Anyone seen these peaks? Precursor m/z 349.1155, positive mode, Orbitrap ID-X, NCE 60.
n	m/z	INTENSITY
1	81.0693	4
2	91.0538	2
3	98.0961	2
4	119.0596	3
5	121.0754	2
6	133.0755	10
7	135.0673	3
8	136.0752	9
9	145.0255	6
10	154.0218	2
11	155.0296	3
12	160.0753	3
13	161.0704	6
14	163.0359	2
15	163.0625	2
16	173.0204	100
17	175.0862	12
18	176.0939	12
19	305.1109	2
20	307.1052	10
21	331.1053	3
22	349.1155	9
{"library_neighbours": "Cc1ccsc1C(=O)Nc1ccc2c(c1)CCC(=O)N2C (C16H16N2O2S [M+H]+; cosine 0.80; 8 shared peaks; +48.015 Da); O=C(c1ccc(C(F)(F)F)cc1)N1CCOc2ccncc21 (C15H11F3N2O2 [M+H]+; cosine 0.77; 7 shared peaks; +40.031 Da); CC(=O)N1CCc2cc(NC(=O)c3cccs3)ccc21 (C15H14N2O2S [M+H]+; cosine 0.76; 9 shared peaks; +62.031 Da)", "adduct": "[M+H]+", "formula": "C18H15F3N2O2", "fragments": "176.0939 C10H12N2O+, 175.0862 C10H11N2O+, 173.0204 C8H4F3O+", "smiles": "CN1C(=O)CCc2cc(NC(=O)c3ccc(C(F)(F)F)cc3)ccc21"}
